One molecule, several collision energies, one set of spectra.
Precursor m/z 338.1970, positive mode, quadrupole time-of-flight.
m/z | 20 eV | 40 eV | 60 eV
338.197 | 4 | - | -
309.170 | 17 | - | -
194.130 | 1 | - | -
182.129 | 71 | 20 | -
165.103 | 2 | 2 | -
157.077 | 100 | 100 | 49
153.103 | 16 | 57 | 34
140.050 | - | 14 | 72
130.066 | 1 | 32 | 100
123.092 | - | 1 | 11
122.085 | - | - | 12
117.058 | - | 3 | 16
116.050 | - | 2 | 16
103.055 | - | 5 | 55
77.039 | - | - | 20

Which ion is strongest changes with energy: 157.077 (C10H9N2+) at the low end, 130.066 (C9H8N+) at the high end.
Note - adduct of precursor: [M+H]+. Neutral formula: C19H23N5O. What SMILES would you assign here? Cn1nccc1C1OCCC1CNCc1c[nH]nc1-c1ccccc1.
